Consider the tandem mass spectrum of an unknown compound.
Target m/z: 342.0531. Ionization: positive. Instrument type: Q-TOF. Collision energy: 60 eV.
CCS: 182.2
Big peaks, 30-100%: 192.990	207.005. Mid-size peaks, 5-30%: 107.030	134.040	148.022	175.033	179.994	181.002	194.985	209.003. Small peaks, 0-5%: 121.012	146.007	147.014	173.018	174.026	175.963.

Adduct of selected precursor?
[M+H]+
State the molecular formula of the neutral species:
C17H12FN3S2
SMILES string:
N#Cc1ccc(F)c(CSc2ncnc3sc4c(c23)CCC4)c1
